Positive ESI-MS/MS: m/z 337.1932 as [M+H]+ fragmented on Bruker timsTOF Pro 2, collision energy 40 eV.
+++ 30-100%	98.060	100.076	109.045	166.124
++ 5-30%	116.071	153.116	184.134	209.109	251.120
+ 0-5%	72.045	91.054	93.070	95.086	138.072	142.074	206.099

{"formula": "C18H25FN2O3", "fragments": "251.120 C13H16FN2O2+, 184.134 C10H18NO2+, 109.045 C7H6F+, 100.076 C5H10NO+, 98.060 C5H8NO+", "smiles": "O=C(CN1CCOCC1C1CCCC1O)NCc1ccc(F)cc1"}
